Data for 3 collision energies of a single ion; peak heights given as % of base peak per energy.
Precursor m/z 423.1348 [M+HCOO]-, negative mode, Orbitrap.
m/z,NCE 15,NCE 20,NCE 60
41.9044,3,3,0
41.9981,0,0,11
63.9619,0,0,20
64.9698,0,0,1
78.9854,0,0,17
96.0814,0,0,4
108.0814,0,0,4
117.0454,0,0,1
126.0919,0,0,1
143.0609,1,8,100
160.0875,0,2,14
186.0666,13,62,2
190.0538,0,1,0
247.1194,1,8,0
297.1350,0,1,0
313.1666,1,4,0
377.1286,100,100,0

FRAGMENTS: 377.1286 C17H21N4O4S-, 186.0666 C10H8N3O-, 160.0875 C9H10N3-, 78.9854 CH3O2S-, 63.9619 O2S-, 41.9981 CNO-
FORMULA: C17H22N4O4S
SMILES: CC(NC(=O)N1CCOC2(CCS(=O)(=O)C2)C1)c1nc2ccccc2[nH]1
